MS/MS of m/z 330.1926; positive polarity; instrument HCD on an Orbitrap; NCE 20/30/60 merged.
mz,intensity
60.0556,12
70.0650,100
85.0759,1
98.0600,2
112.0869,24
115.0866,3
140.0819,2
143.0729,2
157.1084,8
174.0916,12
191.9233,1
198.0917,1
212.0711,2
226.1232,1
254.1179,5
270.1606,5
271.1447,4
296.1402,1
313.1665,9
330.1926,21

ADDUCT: [M+H]+
FORMULA: C17H23N5O2
FRAGMENTS: 313.1665 C17H21N4O2+; 174.0916 C11H12NO+; 112.0869 C5H10N3+; 70.0650 C4H8N+; 60.0556 CH6N3+
GROUPS: amide; methoxy; primary amine; guanidine; benzene ring
SMILES: COc1cc(NC(=O)C(N)CCCN=C(N)N)cc2ccccc12
NAME: H-Arg-4MbetaNA
